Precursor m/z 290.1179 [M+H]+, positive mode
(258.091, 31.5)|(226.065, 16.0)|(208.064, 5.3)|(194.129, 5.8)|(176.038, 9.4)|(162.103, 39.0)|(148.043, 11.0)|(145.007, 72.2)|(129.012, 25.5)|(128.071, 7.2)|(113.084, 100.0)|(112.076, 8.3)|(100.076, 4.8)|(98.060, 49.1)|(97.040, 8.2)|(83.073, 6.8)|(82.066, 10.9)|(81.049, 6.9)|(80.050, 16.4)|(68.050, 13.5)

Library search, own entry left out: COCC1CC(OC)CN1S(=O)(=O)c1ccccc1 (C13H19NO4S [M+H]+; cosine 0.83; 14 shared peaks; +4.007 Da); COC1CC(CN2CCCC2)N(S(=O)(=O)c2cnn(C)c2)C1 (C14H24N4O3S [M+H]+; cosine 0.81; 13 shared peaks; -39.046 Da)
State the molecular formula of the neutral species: C11H19N3O4S
Give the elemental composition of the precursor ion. C11H20N3O4S+
Write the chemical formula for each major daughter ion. 258.091 C10H16N3O3S+; 226.065 C9H12N3O2S+; 145.007 C4H5N2O2S+; 129.012 C4H5N2OS+; 113.084 C6H11NO+; 98.060 C5H8NO+; 80.050 C5H6N+; 68.050 C4H6N+
Top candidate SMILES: COCC1CC(OC)CN1S(=O)(=O)c1cnn(C)c1
Compound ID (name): 4-{[(2S,4S)-4-methoxy-2-(methoxymethyl)pyrrolidin-1-yl]sulfonyl}-1-methyl-1H-pyrazole
MS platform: Bruker timsTOF Pro 2
CE: stepped 20/40/60 eV
CCS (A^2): 157.2
